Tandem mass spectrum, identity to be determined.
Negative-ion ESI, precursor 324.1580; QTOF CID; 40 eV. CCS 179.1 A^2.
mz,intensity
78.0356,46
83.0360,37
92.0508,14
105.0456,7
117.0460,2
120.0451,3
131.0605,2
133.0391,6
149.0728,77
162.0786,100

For [M-H]- the neutral molecule weighs 324.1580 + 1.0073 = 325.1653.
Taking C16H19N7O from the 30 candidates at 10 ppm (+0.5 ppm error, RDBE 11).
Fragment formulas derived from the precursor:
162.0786 C7H8N5-, loss of C9H10N2O
149.0728 C8H9N2O-, loss of C8H9N5
133.0391 C7H5N2O-, loss of C9H13N5
105.0456 C6H5N2-, loss of C10H13N5O
92.0508 C6H6N-, loss of C10H12N6O
78.0356 C5H4N-, loss of C11H14N6O
Fragment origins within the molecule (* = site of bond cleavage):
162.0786 *Nc1c(C)c(C)nc2ncnn12
149.0728 *CC(=O)NCc1ccncc1
133.0391 *C(=O)NCc1ccncc1
105.0456 *NCc1ccncc1
The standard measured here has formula C16H19N7O and structure Cc1nc2ncnn2c(NCCC(=O)NCc2ccncc2)c1C.
